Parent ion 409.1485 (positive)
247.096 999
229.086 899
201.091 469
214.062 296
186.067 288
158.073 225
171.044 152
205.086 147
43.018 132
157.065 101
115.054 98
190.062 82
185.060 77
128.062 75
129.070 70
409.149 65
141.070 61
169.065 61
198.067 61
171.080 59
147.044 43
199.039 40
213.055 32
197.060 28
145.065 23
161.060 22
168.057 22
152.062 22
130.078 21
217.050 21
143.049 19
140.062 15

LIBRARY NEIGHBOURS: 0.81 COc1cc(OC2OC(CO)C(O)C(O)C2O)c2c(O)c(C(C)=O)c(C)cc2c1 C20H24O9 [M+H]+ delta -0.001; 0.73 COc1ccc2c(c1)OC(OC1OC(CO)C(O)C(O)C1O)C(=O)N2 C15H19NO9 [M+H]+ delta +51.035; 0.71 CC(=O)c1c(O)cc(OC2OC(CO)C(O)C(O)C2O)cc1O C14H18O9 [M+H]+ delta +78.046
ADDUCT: [M+H]+
NEUTRAL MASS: 408.1420
CANDIDATE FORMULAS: C20H24O9 (-2.0 ppm), C15H28Cl2F2N2O4 (+4.4 ppm), C13H30ClFN4O3S2 (-4.8 ppm); 89 CHNOPSFCl formulas within 5 ppm
FORMULA: C20H24O9
CLASS: Organooxygen compounds
NP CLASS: Polyketides > Naphthalenes
NAME: Tinnevellin glucoside
SMILES: COc1cc(OC2OC(CO)C(O)C(O)C2O)cc2cc(C)c(C(C)=O)c(O)c12
REPORTED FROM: Senna alexandrina
INSTRUMENT: Orbitrap ID-X, MSn scans merged into one pseudo-MS2
COLLISION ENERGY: stepped or merged NCE 20/30/40/60
